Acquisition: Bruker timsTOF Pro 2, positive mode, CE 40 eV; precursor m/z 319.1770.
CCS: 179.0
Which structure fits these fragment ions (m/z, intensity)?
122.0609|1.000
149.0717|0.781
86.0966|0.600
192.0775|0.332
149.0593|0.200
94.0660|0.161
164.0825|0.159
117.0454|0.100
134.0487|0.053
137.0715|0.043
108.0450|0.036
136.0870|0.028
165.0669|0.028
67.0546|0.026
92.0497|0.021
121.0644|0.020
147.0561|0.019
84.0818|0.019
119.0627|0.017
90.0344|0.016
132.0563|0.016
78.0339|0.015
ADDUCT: [M+H]+
FORMULA: C16H22N4O3
SMILES: COc1ccc(Cc2noc(C(CC(C)C)NC(C)=O)n2)cn1
